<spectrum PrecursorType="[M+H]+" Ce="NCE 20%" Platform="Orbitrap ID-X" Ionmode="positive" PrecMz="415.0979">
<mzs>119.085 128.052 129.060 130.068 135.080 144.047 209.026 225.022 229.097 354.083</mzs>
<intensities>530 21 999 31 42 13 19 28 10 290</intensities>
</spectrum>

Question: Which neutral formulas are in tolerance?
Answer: C16H25F2O4PS2 (+1.5 ppm), C17H22N2O6S2 (-3.2 ppm), C13H19ClN10S2 (-4.3 ppm); 128 CHNOPSFCl formulas within 5 ppm
Question: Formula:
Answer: C17H22N2O6S2
Question: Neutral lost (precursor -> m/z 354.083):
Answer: CH3NO2
Question: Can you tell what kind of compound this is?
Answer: Benzene and substituted derivatives
Question: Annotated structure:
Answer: C1CN(S(=O)(=O)c2ccc(OCC#CCO)cc2)C(C(=O)NO)C(C)(C)S1
Question: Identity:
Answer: Apratastat
